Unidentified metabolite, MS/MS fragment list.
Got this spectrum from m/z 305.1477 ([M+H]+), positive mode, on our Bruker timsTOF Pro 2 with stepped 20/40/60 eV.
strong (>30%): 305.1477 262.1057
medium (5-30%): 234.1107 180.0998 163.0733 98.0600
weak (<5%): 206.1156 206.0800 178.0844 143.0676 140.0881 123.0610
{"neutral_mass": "304.1399", "precursor_ion": "C14H20F3N2O2+", "fragments": "262.1057 C12H15F3NO2+, 234.1107 C11H15F3NO+, 180.0998 C8H13F3N+, 178.0844 C8H11F3N+, 163.0733 C8H10F3+, 98.0600 C5H8NO+", "formula": "C14H19F3N2O2", "smiles": "O=C(C1CC(=O)N(C)C1)N1CC2CCCC2(C(F)(F)F)C1"}
